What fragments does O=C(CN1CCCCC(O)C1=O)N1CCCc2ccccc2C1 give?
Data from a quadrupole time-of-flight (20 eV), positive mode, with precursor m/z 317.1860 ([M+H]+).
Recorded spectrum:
170.0819	100	C8H12NO3+
142.0868	28	C7H12NO2+
148.1126	10	C10H14N+
114.0920	7	C6H12NO+
